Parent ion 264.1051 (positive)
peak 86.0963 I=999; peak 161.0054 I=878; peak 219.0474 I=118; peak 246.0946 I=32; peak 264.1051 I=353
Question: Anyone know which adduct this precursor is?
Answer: [M+H]+
Question: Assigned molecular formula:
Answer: C14H17NO2S
Question: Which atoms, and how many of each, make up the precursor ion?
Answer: C14H18NO2S+
Question: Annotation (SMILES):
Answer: CCN(CC(C)O)C(=O)c1ccc2sccc2c1
Question: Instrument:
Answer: Orbitrap ID-X
Question: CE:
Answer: NCE 15
